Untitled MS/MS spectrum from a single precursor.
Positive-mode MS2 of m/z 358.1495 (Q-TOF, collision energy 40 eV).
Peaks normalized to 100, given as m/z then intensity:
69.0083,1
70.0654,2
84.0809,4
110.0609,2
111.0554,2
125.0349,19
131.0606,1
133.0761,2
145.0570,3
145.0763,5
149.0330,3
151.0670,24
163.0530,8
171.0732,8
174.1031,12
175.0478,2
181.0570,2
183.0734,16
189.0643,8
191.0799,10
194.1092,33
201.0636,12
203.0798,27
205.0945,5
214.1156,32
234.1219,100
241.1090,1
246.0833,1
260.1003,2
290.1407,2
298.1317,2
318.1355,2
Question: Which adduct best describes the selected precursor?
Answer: [M+H]+
Question: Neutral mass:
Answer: 357.1413
Question: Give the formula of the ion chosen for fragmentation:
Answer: C15H19F3N5O2+
Question: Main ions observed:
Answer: 234.1219 C10H15F3N3+; 203.0798 C9H10F3N2+; 194.1092 C10H13FN3+
Question: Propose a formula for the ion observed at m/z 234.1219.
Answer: C10H15F3N3+
Question: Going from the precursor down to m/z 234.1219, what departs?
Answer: C5H4N2O2
Question: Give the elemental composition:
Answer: C15H18F3N5O2
Question: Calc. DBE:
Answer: 8
Question: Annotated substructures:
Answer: urea, imidazole, trifluoromethyl
Question: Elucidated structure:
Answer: Cc1conc1NC(=O)N(C)CC1CCc2nc(C(F)(F)F)cn2C1
